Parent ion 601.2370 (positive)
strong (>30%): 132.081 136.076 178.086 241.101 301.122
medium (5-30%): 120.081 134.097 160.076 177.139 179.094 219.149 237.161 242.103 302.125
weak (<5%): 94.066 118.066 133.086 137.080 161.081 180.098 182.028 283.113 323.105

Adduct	[2M+H]+
Formula	C13H20N2O4S
Fragments	241.101 C11H17N2O2S+; 178.086 C10H12NO2+; 160.076 C10H10NO+; 136.076 C8H10NO+; 132.081 C9H10N+
Smiles	CCN(C)S(=O)(=O)Nc1ccc(C(C)CC(=O)O)cc1
Instrument	Bruker timsTOF Pro 2
Collision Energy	40 eV
Ccs	224.7
